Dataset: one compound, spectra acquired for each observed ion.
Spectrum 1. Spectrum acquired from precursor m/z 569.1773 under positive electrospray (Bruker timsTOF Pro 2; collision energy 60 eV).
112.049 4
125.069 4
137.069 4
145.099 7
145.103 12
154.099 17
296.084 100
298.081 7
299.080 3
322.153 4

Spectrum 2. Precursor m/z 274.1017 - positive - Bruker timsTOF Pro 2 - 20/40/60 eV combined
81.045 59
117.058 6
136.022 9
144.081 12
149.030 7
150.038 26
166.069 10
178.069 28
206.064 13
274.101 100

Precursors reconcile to 273.0940 from 569.1773 as [2M+Na]+; 273.0944 from 274.1017 as [M+H]+.
Q: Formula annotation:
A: C14H15N3OS
Q: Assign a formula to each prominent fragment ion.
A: from the [M+H]+ precursor, 206.064 C11H12NOS+; 178.069 C10H12NS+; 150.038 C8H8NS+; 144.081 C10H10N+; 81.045 C4H5N2+
Q: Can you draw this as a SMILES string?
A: O=C(Cn1cccn1)N1CCCSc2ccccc21
